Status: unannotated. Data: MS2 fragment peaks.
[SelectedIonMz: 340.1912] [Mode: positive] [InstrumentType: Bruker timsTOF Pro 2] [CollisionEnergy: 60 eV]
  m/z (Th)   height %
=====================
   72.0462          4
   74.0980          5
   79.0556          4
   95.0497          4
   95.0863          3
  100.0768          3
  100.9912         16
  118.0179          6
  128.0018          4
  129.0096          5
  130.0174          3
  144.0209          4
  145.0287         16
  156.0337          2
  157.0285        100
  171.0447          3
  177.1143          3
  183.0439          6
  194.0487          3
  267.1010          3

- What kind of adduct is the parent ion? [M+H]+
- Exact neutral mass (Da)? 339.1826
- The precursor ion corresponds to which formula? C16H27ClN5O+
- Top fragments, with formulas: 183.0439 C7H8ClN4+, 157.0285 C5H6ClN4+, 145.0287 C4H6ClN4+, 128.0018 C4H3ClN3+, 95.0497 C6H7O+, 79.0556 C6H7+, 74.0980 C4H12N+, 72.0462 C3H6NO+
- Fragment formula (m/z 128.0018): C4H3ClN3+
- Fragment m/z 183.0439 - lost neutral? C9H19NO
- Identify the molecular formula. C16H26ClN5O
- double_bond_equivalents: 6
- What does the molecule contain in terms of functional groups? amide, aniline nitrogen, piperidine, pyrimidine, aryl chloride
- Structure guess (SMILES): C(C)N(CC)C(=O)CCC1CCN(c2ncnc(N)c2Cl)CC1
- What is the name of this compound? 3-[1-(6-amino-5-chloropyrimidin-4-yl)piperidin-4-yl]-N,N-diethylpropanamide
